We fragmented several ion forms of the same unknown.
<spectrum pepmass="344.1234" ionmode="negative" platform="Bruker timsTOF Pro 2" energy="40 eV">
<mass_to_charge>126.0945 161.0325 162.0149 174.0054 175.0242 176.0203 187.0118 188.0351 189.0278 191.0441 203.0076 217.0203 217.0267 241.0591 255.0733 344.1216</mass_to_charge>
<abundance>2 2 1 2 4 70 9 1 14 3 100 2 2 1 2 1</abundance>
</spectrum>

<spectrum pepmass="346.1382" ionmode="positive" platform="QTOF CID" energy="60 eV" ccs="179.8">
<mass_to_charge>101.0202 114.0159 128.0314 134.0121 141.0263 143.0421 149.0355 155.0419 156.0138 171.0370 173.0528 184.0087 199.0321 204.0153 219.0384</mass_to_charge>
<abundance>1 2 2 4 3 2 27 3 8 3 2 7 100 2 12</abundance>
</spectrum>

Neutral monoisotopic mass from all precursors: 345.1307 from 344.1234 as [M-H]-; 345.1309 from 346.1382 as [M+H]+.
Formula	C15H18F3N3O3
Fragments	from the [M-H]- precursor, 203.0076 C7H2F3N2O2-; 189.0278 C7H4F3N2O-; 176.0203 C6H3F3N2O-
Smiles	COc1cc(C(F)(F)F)ncc1NC(=O)N1CCOCC1C1CC1
